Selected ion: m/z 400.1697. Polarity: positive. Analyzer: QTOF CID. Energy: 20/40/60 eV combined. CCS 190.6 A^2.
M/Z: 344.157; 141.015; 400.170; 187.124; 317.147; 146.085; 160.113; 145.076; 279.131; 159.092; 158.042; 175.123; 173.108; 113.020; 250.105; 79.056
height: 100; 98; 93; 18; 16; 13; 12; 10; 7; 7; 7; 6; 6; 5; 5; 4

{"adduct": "[M+H]+", "formula": "C19H19F2N7O", "fragments": "279.131 C15H17F2N2O+, 250.105 C14H14F2NO+, 158.042 C7H6F2NO+, 145.076 C9H9N2+, 141.015 C7H3F2O+, 113.020 C6H3F2+", "smiles": "O=C(NCC12CCCC1CN(c1ccc3nnnn3n1)C2)c1c(F)cccc1F"}
